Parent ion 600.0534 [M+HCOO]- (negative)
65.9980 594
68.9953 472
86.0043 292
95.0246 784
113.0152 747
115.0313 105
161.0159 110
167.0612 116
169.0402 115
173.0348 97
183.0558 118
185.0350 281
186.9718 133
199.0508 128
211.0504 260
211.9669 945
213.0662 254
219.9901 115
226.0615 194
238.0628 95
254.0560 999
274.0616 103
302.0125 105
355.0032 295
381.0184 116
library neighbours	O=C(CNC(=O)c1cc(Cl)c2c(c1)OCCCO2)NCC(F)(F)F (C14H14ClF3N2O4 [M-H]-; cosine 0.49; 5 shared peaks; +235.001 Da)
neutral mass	555.0551
formula	C22H17Cl2F6N3O3
fragments	113.0152 C4H2FN2O-, 95.0246 C4H3N2O-, 86.0043 C3HFNO-, 68.9953 CF3-, 65.9980 C3NO-
rdbe	12
class	Benzenoids > Benzene and substituted derivatives > Benzoic acids and derivatives
smiles	Cc1cc(C2=NOC(c3cc(Cl)cc(Cl)c3)(C(F)(F)F)C2)ccc1C(=O)NCC(=O)NCC(F)(F)F
name	Fluralaner
instrument	Orbitrap ID-X
collision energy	NCE 60
